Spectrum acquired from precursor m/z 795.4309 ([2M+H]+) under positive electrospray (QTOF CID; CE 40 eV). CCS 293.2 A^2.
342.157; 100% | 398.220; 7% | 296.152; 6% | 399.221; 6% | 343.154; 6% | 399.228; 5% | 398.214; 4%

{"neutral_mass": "397.2114", "formula": "C21H27N5O3", "groups": "ester, benzene ring, pyrazole, pyrimidine", "smiles": "CC(C)CC(Nc1nc2c(cnn2-c2ccccc2)c(=O)[nH]1)C(=O)OC(C)(C)C"}
